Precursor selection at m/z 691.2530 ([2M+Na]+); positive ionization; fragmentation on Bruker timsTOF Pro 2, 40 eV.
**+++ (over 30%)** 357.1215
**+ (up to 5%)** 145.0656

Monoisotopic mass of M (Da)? 334.1317
Chemical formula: C20H18N2O3
What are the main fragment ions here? 357.1215 C20H18N2NaO3+, 145.0656 C10H9O+
What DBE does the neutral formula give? 13
What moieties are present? amide, lactam, benzene ring, furan
Putative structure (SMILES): Cc1c(CNC(=O)C2CC(=O)Nc3ccccc32)oc2ccccc12
